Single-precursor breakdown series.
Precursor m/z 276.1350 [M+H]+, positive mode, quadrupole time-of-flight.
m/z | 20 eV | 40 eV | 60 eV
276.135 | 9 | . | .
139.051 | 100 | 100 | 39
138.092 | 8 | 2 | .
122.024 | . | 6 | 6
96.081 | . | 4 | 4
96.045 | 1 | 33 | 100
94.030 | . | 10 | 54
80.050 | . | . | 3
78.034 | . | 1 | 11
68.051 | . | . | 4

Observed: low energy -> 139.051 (C6H7N2O2+) base peak; high energy -> 96.045 (C5H6NO+) base peak.
{"fragments": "139.051 C6H7N2O2+; 96.045 C5H6NO+; 94.030 C5H4NO+; 78.034 C5H4N+", "formula": "C14H17N3O3", "smiles": "c1ncc(O)cc1C(=O)NC(C)(C)c1c(C)noc1C"}
